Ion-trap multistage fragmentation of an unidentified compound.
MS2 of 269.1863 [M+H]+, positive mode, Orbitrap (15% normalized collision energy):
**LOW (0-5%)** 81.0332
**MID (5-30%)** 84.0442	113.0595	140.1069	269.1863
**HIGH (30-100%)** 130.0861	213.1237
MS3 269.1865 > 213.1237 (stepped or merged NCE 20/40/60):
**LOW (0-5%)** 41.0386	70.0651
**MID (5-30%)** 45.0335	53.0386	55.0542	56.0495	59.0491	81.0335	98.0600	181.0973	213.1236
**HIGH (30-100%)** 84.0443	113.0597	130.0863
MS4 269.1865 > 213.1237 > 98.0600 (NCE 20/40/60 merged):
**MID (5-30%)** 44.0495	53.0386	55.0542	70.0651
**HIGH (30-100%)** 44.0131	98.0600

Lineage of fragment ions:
C14H25N2O3+ -(C4H8)-> C10H17N2O3+ -(C5H9NO2)-> C5H8NO+
{"formula": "C14H24N2O3", "smiles": "CC(C)(C)N1CC(NC(=O)C2(COC)CC2)CC1=O"}
